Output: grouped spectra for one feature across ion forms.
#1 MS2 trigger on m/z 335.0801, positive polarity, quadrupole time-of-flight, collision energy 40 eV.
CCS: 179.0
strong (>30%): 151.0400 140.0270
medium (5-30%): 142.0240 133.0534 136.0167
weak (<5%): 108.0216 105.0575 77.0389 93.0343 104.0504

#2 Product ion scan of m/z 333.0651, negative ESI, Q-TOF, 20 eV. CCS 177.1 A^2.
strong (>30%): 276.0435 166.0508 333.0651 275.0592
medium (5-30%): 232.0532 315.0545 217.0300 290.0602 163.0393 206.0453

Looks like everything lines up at 334.0728 from 335.0801 as [M+H]+; 334.0724 from 333.0651 as [M-H]- neutral.
Formula: C16H15ClN2O4
Fragments: from the [M+H]+ precursor, 151.0400 C8H7O3+, 140.0270 C7H7ClN+
Smiles: COc1cccc(C(N)=O)c1OCC(=O)Nc1ccc(Cl)cc1
